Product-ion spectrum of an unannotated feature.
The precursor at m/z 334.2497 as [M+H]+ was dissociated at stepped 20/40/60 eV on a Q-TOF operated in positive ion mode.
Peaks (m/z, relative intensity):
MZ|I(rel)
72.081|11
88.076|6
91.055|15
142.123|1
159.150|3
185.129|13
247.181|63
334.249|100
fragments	247.181 C15H23N2O+, 185.129 C9H17N2O2+, 91.055 C7H7+, 88.076 C4H10NO+, 72.081 C4H10N+
neutral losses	C4H9NO (morpholine) to 247.181
formula	C19H31N3O2
smiles	CC(CCc1ccccc1)NC(=O)NCC(C)(C)N1CCOCC1
name	1-[2-methyl-2-(morpholin-4-yl)propyl]-3-(4-phenylbutan-2-yl)urea
